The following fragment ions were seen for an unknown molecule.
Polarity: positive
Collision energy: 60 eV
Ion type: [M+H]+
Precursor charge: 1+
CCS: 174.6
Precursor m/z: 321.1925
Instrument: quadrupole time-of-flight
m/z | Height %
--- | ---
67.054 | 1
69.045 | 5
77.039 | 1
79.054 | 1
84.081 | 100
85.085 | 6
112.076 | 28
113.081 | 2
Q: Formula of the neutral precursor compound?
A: C16H24N4O3
Q: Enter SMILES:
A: O=C(CN1CCCCC1=O)NC1CC(Cn2ccnc2)CC1O
